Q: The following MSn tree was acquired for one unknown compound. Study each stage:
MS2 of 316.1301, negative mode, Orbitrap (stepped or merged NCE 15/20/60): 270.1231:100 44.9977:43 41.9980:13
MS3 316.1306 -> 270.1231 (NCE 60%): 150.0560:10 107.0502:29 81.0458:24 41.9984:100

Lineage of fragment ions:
C16H18N3O4- -(CH2O2)-> C15H16N3O2-
1. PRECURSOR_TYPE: [M+HCOO]-
2. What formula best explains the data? C15H17N3O2
3. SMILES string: COc1cccc(C(=O)NC2CCc3nc[nH]c3C2)c1
